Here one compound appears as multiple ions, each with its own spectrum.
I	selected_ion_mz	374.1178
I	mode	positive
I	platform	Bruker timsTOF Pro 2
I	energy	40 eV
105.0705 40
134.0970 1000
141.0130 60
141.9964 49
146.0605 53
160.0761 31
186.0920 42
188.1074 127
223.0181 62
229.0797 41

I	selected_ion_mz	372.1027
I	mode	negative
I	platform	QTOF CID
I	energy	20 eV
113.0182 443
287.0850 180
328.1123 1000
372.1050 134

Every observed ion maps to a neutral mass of 373.1105 from 374.1178 as [M+H]+; 373.1100 from 372.1027 as [M-H]-.
formula	C18H19N3O4S
fragments	from the [M+H]+ precursor, 188.1074 C12H14NO+; 146.0605 C9H8NO+; 141.9964 C5H4NO2S+; 141.0130 C5H5N2OS+; 134.0970 C9H12N+
smiles	C(NC(=O)C1CC(=O)N(c2cccc(C)c2C)C1)c1nc(C(=O)O)cs1
